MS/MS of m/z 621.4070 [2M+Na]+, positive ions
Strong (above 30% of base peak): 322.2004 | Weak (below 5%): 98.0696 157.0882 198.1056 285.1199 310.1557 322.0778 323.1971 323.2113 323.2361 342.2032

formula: C16H29NO4
groups: amide; alcohol; methoxy
smiles: C1CC(COC)(C(=O)NCC2CCCC(CO)C2)CCO1
name: N-{[(1S,3R)-3-(hydroxymethyl)cyclohexyl]methyl}-4-(methoxymethyl)oxane-4-carboxamide
instrument: Bruker timsTOF Pro 2
collision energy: 60 eV
ccs: 245.4
